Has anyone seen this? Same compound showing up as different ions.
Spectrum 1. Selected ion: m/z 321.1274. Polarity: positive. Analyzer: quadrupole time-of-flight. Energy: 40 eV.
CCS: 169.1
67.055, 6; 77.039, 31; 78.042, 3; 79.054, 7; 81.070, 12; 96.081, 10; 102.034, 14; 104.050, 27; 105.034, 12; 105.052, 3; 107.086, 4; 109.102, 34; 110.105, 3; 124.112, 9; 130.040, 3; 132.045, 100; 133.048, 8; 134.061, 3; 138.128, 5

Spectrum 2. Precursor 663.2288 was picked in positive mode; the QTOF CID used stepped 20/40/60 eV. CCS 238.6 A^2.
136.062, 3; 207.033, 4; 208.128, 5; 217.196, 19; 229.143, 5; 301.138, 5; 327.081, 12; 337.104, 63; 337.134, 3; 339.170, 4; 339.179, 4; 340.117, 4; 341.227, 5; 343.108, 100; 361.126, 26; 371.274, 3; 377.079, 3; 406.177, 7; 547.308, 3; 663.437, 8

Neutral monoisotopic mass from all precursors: 320.1201 from 321.1274 as [M+H]+, 320.1198 from 663.2288 as [2M+Na]+.
Deduce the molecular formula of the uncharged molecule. C16H20N2O3S. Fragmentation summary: from the [M+H]+ precursor, 132.045 C8H6NO+, 109.102 C8H13+, 104.050 C7H6N+, 102.034 C7H4N+, 77.039 C6H5+. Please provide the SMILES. O=S(=O)(Cc1noc2ccccc12)N1CCCC1C1CCC1. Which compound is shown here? 3-{[(2-cyclobutylpyrrolidin-1-yl)sulfonyl]methyl}-1,2-benzoxazole.
